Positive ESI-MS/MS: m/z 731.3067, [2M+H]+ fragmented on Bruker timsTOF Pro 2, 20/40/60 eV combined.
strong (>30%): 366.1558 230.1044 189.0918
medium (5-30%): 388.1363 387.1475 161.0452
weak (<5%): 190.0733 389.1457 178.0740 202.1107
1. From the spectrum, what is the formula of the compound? C19H19N5O3
2. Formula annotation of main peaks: 366.1558 C19H20N5O3+, 230.1044 C11H12N5O+, 190.0733 C8H8N5O+, 189.0918 C12H13O2+, 161.0452 C7H5N4O+
3. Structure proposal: Cc1ccnc2nc(C(=O)N3CCCC3c3ccc4c(c3)OCCO4)nn12
4. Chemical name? 2-(2,3-dihydro-1,4-benzodioxin-6-yl)-1-{7-methyl-[1,2,4]triazolo[1,5-a]pyrimidine-2-carbonyl}pyrrolidine
